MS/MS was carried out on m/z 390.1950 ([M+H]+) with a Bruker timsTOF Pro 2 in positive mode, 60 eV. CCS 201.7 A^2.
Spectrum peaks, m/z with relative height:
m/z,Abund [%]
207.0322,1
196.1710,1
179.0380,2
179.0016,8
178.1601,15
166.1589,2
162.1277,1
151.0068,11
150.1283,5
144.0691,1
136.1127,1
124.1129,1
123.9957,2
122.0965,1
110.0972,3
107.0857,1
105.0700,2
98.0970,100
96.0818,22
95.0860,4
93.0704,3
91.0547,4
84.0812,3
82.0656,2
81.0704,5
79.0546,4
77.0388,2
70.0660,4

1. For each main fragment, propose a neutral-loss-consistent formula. 178.1601 C12H20N+, 98.0970 C6H12N+, 96.0818 C6H10N+
2. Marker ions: 84.0812 = tetrahydropyridinium (piperidine type)
3. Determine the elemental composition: C21H28ClN3O2
4. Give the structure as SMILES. c1c(NC(=O)CCN2CCCCC2C2CCCCC2O)ccc(C#N)c1Cl
